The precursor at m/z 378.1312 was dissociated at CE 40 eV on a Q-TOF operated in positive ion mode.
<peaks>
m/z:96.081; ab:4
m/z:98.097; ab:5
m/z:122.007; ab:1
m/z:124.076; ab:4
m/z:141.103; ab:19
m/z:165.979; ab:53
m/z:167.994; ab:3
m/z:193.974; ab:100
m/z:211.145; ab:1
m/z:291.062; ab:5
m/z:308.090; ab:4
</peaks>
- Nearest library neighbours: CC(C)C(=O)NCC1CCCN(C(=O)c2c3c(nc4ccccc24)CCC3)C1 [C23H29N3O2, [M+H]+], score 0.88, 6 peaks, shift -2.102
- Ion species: [M+H]+
- What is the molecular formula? C18H23N3O2S2
- Which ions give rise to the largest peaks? 193.974 C8H4NOS2+, 165.979 C7H4NS2+, 141.103 C7H13N2O+
- Report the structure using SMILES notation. CCCC(=O)NCC1CCCN(C(=O)c2cnc(-c3ccsc3)s2)C1
